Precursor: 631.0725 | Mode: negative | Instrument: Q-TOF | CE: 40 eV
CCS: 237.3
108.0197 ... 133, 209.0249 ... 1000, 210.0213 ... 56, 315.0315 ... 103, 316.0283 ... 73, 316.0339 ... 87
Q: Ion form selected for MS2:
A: [2M-H]-
Q: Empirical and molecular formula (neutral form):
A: C11H13ClN4O3S
Q: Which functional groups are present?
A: amide; sulfone; pyrazole; aryl chloride
Q: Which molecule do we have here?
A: 4-chloro-N-[1-(2-methanesulfonylethyl)-1H-pyrazol-3-yl]-1H-pyrrole-2-carboxamide
Q: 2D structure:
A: n1(CCS(C)(=O)=O)ccc(NC(=O)c2cc(Cl)c[nH]2)n1
